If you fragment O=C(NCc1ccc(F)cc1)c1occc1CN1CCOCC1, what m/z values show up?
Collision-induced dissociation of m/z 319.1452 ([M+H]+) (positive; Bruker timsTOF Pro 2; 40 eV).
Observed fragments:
strong (>30%): 109.045
medium (5-30%): 175.056 203.051
weak (<5%): 147.061 232.077
Collision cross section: 175.6
